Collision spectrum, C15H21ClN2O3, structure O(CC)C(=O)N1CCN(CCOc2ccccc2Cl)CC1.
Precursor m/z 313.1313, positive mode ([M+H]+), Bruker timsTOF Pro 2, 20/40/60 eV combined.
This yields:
[70.0648, 68] C4H8N+;[84.0805, 70] C5H10N+;[85.0755, 57] C4H9N2+;[91.0543, 47] C7H7+;[113.1075, 145] C6H13N2+;[114.0551, 49] C5H8NO2+;[157.0974, 101] C7H13N2O2+;[185.1289, 83] C9H17N2O2+;[241.1099, 105] C12H18ClN2O+;[267.0897, 88] C13H16ClN2O2+;[313.1319, 1000] C15H22ClN2O3+
CCS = 173.1
